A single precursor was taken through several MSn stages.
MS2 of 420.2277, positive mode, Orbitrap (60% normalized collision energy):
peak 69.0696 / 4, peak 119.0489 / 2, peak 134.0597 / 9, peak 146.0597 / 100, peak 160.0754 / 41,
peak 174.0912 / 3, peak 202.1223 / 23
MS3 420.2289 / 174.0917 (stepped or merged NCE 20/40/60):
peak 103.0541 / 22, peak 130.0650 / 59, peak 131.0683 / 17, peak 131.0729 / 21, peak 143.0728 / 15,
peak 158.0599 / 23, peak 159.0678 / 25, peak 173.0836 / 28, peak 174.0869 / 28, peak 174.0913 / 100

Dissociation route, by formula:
C25H30N3O3+, minus C14H18N2O2 gives C11H12NO+
Q: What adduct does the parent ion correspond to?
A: [M+H]+
Q: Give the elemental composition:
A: C25H29N3O3
Q: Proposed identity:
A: EiM08-27871
Q: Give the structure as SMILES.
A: COc1ccc2[nH]cc(CCNC(=O)C(CC(C)C)N3Cc4ccccc4C3=O)c2c1
